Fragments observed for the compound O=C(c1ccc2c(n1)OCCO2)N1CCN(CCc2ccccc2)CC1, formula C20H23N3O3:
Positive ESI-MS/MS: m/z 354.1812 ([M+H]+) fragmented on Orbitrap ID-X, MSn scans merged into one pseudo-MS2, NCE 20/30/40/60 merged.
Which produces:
45.034 <0.12> (C2H5O+); 52.018 <0.05> (C3H2N+); 64.018 <0.04> (C4H2N+); 79.054 <0.05> (C6H7+); 80.013 <0.22> (C4H2NO+);
98.024 <0.04>; 103.054 <0.03> (C8H7+); 105.070 <0.33> (C8H9+); 137.035 <0.23> (C6H5N2O2+); 154.050 <1.00>;
163.050 <0.65> (C8H7N2O2+); 207.077 <0.77> (C10H11N2O3+); 233.092 <0.17> (C12H13N2O3+); 311.139 <0.31> (C18H19N2O3+); 354.181 <0.40> (C20H24N3O3+)
